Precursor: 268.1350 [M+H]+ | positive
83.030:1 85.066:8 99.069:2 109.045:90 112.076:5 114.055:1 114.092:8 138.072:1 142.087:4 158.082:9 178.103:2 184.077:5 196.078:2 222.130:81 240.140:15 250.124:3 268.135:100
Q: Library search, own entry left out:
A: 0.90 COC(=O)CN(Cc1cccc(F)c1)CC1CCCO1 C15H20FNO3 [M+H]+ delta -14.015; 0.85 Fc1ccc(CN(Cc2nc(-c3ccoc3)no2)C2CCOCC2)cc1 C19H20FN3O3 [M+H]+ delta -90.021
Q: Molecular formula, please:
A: C14H18FNO3
Q: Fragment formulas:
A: 240.140 C13H19FNO2+, 222.130 C13H17FNO+, 158.082 C7H12NO3+, 109.045 C7H6F+, 85.066 C5H9O+
Q: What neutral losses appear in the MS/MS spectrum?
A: CO (carbon monoxide) to 240.140; CH2O2 (formic acid (or H2O + CO)) to 222.130
Q: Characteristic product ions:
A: 109.045 = fluorobenzyl
Q: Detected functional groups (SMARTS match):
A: carboxylic acid, tertiary amine, benzene ring, aryl fluoride
Q: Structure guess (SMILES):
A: O=C(O)CN(Cc1cccc(F)c1)CC1CCCO1
Q: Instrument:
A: Bruker timsTOF Pro 2
Q: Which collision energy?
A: 20 eV
Q: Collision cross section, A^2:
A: 158.3
